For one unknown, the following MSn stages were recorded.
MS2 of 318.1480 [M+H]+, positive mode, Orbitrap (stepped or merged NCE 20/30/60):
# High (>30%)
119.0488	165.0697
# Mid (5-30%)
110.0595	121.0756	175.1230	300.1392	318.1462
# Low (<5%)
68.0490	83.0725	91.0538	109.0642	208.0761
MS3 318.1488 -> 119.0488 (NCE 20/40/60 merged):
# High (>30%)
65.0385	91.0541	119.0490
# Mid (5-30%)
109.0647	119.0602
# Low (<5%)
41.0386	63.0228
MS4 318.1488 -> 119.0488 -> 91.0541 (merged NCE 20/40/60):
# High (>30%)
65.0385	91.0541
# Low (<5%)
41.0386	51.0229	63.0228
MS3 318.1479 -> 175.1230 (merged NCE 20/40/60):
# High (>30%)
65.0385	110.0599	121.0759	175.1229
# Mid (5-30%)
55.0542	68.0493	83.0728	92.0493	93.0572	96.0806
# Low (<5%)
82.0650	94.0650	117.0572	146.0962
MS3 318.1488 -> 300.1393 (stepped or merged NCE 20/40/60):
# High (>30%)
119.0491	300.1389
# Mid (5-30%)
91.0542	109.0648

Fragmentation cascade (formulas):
C21H20NO2+ -(C13H13NO)-> C8H7O+ -(CO)-> C7H7+
C21H20NO2+ -(H2O)-> C21H18NO+
{"formula": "C21H19NO2", "smiles": "Cc1ccc(C(=O)Nc2cccc(C(O)c3ccccc3)c2)cc1"}
